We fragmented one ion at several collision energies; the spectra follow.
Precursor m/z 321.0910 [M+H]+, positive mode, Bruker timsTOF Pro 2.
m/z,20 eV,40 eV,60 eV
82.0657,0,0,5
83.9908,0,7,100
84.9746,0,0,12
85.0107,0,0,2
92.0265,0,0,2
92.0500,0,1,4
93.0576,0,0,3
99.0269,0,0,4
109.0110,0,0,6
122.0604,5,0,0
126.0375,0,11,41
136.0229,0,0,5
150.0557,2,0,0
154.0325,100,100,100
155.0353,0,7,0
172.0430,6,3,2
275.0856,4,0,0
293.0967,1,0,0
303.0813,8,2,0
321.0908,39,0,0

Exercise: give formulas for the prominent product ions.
154.0325 C7H8NOS+; 126.0375 C6H8NS+; 83.9908 C3H2NS+
Suggest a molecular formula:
C15H16N2O4S
Give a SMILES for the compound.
CC(C)c1nc(C(=O)Nc2cccc(OCC(=O)O)c2)cs1
